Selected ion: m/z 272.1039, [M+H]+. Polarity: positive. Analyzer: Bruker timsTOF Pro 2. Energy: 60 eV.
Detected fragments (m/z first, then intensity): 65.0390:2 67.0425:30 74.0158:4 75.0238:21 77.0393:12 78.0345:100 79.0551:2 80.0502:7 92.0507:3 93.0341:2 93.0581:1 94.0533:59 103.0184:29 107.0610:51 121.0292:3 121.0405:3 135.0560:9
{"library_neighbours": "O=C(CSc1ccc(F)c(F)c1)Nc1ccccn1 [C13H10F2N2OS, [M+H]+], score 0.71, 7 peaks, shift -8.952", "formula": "C14H13N3O3", "diagnostic_ions": "77.0393 = phenyl", "smiles": "NC(=O)c1ccc(OCC(=O)Nc2ccccn2)cc1"}
